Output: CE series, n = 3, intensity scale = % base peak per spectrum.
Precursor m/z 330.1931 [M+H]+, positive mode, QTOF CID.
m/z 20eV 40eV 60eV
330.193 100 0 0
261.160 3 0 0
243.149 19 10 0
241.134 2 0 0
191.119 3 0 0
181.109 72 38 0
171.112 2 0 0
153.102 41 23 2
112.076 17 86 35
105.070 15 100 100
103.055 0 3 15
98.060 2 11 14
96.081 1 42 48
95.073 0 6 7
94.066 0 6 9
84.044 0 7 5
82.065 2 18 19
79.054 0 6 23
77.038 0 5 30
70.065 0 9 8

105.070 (C8H9+) becomes the base peak at high energy, while 330.193 (C17H24N5O2+) holds that role at low energy.
Q: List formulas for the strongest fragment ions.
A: 243.149 C15H19N2O+; 181.109 C8H13N4O+; 153.102 C8H13N2O+; 112.076 C6H10NO+; 105.070 C8H9+; 103.055 C8H7+; 98.060 C5H8NO+; 96.081 C6H10N+
Q: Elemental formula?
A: C17H23N5O2
Q: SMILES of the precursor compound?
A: O=C(CN1CCC(O)(Cn2ccnn2)C1)NCc1cccc(C)c1
